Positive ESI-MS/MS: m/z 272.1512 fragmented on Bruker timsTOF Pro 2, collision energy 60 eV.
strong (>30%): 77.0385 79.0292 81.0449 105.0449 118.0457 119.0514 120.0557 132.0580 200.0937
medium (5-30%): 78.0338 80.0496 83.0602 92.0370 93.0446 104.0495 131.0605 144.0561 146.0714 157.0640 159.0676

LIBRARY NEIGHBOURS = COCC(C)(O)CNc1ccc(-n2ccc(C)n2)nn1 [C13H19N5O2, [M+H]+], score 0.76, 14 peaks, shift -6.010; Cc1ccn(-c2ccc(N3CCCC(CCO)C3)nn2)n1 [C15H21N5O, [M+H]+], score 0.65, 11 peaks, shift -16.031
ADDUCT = [M+H]+
NEUTRAL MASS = 271.1433
FORMULA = C14H17N5O
PRECURSOR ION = C14H18N5O+
SMILES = Cc1ccn(-c2ccc(N3CC4CC4(CO)C3)nn2)n1
